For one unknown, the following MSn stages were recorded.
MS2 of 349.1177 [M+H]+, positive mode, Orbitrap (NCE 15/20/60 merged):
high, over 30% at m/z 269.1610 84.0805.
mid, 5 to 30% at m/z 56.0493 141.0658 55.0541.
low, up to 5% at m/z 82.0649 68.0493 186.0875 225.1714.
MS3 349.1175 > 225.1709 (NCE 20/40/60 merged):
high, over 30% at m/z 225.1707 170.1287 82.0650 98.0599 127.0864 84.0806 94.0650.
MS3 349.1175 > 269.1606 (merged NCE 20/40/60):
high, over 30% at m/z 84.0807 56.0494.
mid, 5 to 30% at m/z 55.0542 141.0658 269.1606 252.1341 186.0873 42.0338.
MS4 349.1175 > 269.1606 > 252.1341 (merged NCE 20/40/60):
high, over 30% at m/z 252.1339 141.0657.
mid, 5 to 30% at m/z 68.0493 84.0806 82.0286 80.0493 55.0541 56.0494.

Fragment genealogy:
C12H21N4O6S+ -(CO5S)-> C11H21N4O+
C12H21N4O6S+ -(O3S)-> C12H21N4O3+ -(H3N)-> C12H18N3O3+
- What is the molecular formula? C12H20N4O6S
- Which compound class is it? Carboxylic acids and derivatives
- Compound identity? Relebactam
- SMILES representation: O=C(NC1CCNCC1)C1CCC2CN1C(=O)N2OS(=O)(=O)O
